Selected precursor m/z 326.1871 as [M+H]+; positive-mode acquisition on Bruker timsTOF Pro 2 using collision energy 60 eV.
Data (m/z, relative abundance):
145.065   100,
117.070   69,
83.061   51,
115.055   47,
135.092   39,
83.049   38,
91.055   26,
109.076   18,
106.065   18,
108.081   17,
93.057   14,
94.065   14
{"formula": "C19H23N3O2", "smiles": "Cn1cncc1C1CC(NC(=O)c2ccc3c(c2)CCC3)CCO1"}
